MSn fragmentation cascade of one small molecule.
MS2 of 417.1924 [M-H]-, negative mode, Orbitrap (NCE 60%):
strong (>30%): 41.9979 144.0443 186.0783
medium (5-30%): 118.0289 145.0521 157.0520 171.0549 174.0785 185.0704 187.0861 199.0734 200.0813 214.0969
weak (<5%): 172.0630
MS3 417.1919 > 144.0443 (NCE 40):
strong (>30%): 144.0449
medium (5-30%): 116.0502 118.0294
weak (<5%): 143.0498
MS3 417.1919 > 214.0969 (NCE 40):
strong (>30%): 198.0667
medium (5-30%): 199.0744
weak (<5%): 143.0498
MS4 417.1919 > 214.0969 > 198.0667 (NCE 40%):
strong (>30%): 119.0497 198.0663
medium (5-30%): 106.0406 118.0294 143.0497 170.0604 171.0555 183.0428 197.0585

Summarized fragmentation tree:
C24H25N4O3- -(C12H13NO2)-> C12H12N3O- -(CH4)-> C11H8N3O-
{"formula": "C24H26N4O3", "smiles": "COc1ccc(-c2n[nH]c(C)c2CC(=O)NCCc2c[nH]c3ccc(OC)cc23)cc1"}
